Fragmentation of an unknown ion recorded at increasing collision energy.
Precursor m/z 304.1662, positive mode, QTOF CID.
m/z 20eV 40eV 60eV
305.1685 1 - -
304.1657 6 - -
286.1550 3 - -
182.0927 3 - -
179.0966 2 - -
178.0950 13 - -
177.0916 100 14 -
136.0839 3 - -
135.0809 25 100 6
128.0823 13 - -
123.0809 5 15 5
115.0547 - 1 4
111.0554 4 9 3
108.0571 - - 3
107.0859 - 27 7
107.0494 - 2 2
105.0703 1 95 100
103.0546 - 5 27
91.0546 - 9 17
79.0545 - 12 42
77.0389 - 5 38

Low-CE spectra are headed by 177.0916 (C11H13O2+); high-CE spectra are headed by 105.0703 (C8H9+).
Q: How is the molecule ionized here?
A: [M+H]+
Q: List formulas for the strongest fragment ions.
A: 177.0916 C11H13O2+; 135.0809 C9H11O+; 128.0823 C5H10N3O+; 123.0809 C8H11O+; 107.0859 C8H11+; 105.0703 C8H9+; 103.0546 C8H7+; 91.0546 C7H7+
Q: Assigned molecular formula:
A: C16H21N3O3
Q: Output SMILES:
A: Cc1noc(C(C)NC(=O)CCOc2ccc(C)c(C)c2)n1
Q: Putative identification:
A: 3-(3,4-dimethylphenoxy)-N-[1-(3-methyl-1,2,4-oxadiazol-5-yl)ethyl]propanamide
